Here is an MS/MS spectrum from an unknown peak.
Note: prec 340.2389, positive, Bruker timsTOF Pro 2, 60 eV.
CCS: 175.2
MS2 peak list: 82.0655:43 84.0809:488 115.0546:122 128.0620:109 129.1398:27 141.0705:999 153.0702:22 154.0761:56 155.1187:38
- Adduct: [M+H]+
- Which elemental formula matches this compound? C21H29N3O
- What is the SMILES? CC(Cc1ccc2ccccc2c1)NC(=O)N1CCC(CN(C)C)C1
